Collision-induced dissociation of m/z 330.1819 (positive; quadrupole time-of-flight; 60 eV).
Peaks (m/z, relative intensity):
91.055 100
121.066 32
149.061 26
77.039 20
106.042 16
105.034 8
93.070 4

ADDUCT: [M+H]+
NEUTRAL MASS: 329.1739
FORMULA: C18H23N3O3
FRAGMENTS: 149.061 C9H9O2+, 121.066 C8H9O+, 91.055 C7H7+
DIAGNOSTIC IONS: 105.034 = benzoyl, 77.039 = phenyl
RDBE: 9
SMILES: C1(Cc2nnc(C)o2)CCC(NC(=O)c2ccc(C)c(OC)c2)C1
